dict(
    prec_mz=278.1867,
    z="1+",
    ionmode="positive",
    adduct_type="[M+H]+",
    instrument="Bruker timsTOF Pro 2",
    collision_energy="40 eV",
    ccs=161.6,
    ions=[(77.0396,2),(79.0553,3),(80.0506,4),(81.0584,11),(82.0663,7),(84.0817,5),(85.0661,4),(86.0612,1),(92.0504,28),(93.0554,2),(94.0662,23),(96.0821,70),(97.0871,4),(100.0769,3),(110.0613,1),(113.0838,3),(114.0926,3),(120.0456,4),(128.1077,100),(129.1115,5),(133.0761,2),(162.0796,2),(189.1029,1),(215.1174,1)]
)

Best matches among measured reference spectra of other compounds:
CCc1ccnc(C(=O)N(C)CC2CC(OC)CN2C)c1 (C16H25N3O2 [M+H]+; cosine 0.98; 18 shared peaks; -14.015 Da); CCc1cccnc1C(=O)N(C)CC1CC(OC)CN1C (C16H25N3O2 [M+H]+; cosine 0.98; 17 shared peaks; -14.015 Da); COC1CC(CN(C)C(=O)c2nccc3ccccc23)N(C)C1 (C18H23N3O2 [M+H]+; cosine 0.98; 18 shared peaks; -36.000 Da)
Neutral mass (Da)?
277.1790
Formulas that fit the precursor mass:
C15H23N3O2 (+1.4 ppm), C10H24ClN7 (+4.5 ppm), C8H20FN9O (+7.0 ppm); 7 CHNOPSFCl formulas within 10 ppm
Determine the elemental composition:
C15H23N3O2
Interpreted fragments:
128.1077 C7H14NO+, 96.0821 C6H10N+, 94.0662 C6H8N+, 92.0504 C6H6N+, 84.0817 C5H10N+, 82.0663 C5H8N+, 81.0584 C5H7N+, 80.0506 C5H6N+
Precursor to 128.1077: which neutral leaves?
C8H10N2O
Translate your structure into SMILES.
COC1CC(CN(C)C(=O)c2ncccc2C)N(C)C1
